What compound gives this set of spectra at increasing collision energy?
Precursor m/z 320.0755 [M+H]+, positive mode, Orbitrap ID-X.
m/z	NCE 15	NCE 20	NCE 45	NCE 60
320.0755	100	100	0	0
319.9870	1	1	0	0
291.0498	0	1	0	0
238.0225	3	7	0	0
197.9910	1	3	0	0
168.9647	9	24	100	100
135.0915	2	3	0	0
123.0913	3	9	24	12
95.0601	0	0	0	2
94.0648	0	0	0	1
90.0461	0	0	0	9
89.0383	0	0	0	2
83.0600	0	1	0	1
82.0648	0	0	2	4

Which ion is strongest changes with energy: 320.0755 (C15H19BrN3+) at the low end, 168.9647 (C7H6Br+) at the high end.
Which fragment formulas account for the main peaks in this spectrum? 168.9647 C7H6Br+, 123.0913 C7H11N2+
What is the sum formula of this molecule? C15H18BrN3
Structure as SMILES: Cc1nccn1CC1CN(Cc2ccccc2Br)C1
